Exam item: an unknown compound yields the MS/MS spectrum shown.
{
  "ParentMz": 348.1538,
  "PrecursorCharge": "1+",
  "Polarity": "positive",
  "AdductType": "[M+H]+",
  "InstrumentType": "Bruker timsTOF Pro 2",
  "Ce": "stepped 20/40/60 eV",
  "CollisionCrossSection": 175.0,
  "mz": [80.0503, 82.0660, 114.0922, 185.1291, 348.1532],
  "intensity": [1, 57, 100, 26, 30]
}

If [M+H]+ is correct, the neutral compound is 348.1538 - 1.0073 = 347.1465 Da.
formula_candidates=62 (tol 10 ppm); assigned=C15H20F3N3O3; error=+2.4 ppm; rdbe=6
Assigned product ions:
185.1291 C9H17N2O2+, loss of C6H4F3NO
114.0922 C6H12NO+, loss of C9H9F3N2O2
82.0660 C5H8N+, loss of C10H13F3N2O3
Give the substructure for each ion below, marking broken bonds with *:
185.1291 *CCNC(=O)C1CC(OC)CN1C
114.0922 *C1CC(OC)CN1C
82.0660 *C1CC(*)N(C)C1
What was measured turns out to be FC(F)(F)c1cccnc1OCCNC(=O)C1CC(OC)CN1C, i.e. C15H20F3N3O3.
